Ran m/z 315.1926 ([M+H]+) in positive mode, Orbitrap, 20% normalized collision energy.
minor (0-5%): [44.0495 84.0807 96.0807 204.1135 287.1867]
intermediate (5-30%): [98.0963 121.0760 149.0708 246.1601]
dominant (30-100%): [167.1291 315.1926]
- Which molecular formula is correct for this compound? C16H22N6O
- Present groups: amide, piperidine, pyrazole
- Putative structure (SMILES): O=C(C1CCc2cn[nH]c2C1)N1CCCC(Cn2ccnn2)C1
